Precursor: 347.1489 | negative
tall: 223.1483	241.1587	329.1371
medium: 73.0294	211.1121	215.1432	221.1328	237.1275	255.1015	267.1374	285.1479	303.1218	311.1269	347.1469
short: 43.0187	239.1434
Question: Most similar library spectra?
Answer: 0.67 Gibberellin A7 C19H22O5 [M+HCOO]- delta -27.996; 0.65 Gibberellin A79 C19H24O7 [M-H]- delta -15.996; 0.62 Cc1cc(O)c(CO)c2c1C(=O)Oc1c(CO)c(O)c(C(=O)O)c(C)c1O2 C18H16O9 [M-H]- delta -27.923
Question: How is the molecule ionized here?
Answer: [M-H]-
Question: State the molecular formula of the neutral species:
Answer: C19H24O6
Question: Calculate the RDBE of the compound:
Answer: 8
Question: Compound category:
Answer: Diterpenoids
Question: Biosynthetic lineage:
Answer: Terpenoids / Diterpenoids / Gibberellins
Question: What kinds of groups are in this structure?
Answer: carboxylic acid, lactone, alcohol
Question: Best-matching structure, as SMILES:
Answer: C=C1CC23CC1CCC2C12OC(=O)C(C)(C(O)CC1O)C2C3C(=O)O
Question: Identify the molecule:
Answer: Gibberellin A54
Question: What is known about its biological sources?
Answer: Gibberella fujikuroi, Fusarium fujikuroi
Question: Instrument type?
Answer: Orbitrap ID-X
Question: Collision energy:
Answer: NCE 30%
